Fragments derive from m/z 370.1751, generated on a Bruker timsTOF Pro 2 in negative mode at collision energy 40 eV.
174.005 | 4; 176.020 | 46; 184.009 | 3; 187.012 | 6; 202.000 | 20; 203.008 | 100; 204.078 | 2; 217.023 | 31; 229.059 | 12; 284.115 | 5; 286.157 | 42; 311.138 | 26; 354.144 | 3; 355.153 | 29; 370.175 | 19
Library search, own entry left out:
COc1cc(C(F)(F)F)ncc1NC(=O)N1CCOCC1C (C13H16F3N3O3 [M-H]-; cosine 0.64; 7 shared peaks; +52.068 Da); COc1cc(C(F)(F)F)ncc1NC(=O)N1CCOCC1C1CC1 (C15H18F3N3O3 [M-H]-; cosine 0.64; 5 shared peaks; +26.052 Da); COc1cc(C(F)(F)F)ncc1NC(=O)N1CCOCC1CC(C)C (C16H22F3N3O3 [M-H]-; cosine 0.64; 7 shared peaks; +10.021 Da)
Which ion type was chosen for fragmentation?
[M-H]-
Possible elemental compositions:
C18H24F3N3O2 (+0.8 ppm), C12H26FN5O7 (+2.0 ppm), C15H26ClN7O2 (-3.4 ppm), C16H23F6N3 (+7.4 ppm); 58 CHNOPSFCl formulas within 10 ppm
Proposed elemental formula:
C18H24F3N3O2
Q: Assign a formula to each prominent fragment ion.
355.153 C17H20F3N3O2-; 286.157 C16H20N3O2-; 217.023 C8H4F3N2O2-; 203.008 C7H2F3N2O2-; 176.020 C6H3F3N2O-
What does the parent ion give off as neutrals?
CH3 (a methyl radical) to 355.153
Molecular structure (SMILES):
COc1ccc(NC(=O)N2CCCC2C2CCCCC2)c(C(F)(F)F)n1
Molecule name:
2-cyclohexyl-N-[6-methoxy-2-(trifluoromethyl)pyridin-3-yl]pyrrolidine-1-carboxamide
